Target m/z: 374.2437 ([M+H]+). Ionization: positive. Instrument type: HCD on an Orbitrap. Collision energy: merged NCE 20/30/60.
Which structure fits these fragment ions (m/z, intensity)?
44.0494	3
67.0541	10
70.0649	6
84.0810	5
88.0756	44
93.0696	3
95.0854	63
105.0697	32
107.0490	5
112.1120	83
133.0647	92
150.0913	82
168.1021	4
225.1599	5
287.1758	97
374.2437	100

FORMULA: C21H31N3O3
SMILES: c12ccccc1CC(NC(=O)NCC1(N3CCOCC3)CCCCC1)CO2
